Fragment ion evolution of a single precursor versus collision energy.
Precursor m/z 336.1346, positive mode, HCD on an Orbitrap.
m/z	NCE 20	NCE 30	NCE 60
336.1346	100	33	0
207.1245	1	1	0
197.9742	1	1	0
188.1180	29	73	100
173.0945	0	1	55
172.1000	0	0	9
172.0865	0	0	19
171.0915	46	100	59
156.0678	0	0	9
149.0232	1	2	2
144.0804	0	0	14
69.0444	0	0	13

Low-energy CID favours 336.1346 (C19H18N3O3+), whereas high-energy CID favours 188.1180 (C11H14N3+).
Ion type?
[M+H]+
Which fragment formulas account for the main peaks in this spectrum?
188.1180 C11H14N3+; 173.0945 C10H11N3+; 172.0865 C10H10N3+; 171.0915 C11H11N2+; 69.0444 C3H5N2+
Which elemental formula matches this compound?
C19H17N3O3
Please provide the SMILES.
CC(NC(=O)c1ccccc1C(=O)O)c1ccc(-n2ccnc2)cc1
